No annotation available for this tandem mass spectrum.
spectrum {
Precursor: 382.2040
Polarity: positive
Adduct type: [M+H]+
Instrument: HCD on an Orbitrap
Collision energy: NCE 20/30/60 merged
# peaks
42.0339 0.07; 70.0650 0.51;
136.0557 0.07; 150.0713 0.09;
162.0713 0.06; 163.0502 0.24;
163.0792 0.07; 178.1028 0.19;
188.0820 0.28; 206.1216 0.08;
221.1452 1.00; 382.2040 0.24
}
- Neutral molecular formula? C21H24FN5O
- Putative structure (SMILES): CC(NC(=O)c1cn2ccccc2n1)c1cc(F)ccc1N1CCN(C)CC1
